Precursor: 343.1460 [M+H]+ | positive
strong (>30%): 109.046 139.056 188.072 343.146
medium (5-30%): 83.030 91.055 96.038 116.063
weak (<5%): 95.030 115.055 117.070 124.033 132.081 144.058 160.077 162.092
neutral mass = 342.1380
formula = C19H19FN2O3
fragments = 139.056 C8H8FO+, 132.081 C9H10N+, 124.033 C7H5FO+, 109.046 C7H6F+, 96.038 C6H5F+, 95.030 C6H4F+, 83.030 C5H4F+
rdbe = 11
name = N-[(3-fluoro-5-methoxyphenyl)methyl]-2-oxo-2,3,4,5-tetrahydro-1H-1-benzazepine-7-carboxamide
smiles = c1c(F)cc(CNC(=O)c2ccc3c(c2)CCCC(=O)N3)cc1OC
instrument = Bruker timsTOF Pro 2
collision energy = stepped 20/40/60 eV
ccs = 190.1
